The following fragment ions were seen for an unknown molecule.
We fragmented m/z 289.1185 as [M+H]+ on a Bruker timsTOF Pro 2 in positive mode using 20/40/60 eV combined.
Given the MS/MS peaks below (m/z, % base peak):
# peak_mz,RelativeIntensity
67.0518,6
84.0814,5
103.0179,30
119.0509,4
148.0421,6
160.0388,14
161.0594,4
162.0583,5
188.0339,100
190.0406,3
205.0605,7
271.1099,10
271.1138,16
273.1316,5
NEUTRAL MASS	288.1110
PRECURSOR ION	C15H17N2O4+
FRAGMENTS	271.1099 C15H15N2O3+, 205.0605 C10H9N2O3+, 188.0339 C10H6NO3+, 160.0388 C9H6NO2+, 103.0179 C7H3O+
NEUTRAL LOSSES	H2O (water) to 271.1099
FORMULA	C15H16N2O4
RDBE	9
GROUPS	amide, imide, alcohol, benzene ring
SMILES	CN1C(=O)c2ccc(C(=O)NC3CC(C)(O)C3)cc2C1=O
NAME	2-methyl-1,3-dioxo-N-[(1r,3s)-3-hydroxy-3-methylcyclobutyl]-2,3-dihydro-1H-isoindole-5-carboxamide
